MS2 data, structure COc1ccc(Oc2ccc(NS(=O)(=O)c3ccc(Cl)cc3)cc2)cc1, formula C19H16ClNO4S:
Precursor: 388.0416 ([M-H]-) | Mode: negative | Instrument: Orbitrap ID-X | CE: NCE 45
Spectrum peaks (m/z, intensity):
m/z|Relative intensity
122.0241|0.34
174.9617|0.54
264.9959|0.53
280.9907|0.10
316.0193|0.16
344.0144|0.09
373.0171|1.00
388.0409|0.25
